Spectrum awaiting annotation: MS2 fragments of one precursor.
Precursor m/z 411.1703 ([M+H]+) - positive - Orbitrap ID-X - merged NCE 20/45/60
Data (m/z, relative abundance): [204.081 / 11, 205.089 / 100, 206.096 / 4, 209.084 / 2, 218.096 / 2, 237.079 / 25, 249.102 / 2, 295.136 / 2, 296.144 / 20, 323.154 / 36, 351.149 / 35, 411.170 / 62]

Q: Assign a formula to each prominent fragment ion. 351.149 C24H19N2O+; 323.154 C23H19N2+; 206.096 C15H12N+; 205.089 C15H11N+; 204.081 C15H10N+. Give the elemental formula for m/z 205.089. C15H11N+. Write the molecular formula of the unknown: C26H22N2O3. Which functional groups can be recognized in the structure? ester; amide; methoxy; benzene ring; pyridine. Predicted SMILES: c1ccccc1CC(NC(=O)c1cc(-c2ccccc2)nc2ccccc12)C(=O)OC.
